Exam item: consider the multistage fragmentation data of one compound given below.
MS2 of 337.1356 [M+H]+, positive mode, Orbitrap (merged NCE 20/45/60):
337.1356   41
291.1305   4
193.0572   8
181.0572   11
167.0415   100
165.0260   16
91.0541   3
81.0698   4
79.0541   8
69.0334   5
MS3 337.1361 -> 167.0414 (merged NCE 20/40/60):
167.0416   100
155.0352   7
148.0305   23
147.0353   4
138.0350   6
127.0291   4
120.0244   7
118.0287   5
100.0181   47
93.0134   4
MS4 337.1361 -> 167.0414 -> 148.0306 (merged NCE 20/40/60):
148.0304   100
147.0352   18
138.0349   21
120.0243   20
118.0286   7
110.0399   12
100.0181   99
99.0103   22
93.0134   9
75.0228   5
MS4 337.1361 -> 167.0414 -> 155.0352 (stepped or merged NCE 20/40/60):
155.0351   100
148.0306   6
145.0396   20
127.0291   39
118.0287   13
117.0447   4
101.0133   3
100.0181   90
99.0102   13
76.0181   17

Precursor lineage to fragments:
C17H19F2N2O3+ -(C9H14O3)-> C8H5F2N2+
Q: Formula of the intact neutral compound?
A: C17H18F2N2O3
Q: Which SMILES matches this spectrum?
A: N#Cc1cc(F)c(N2CCC(C3CCC(C(=O)O)O3)CC2)c(F)c1
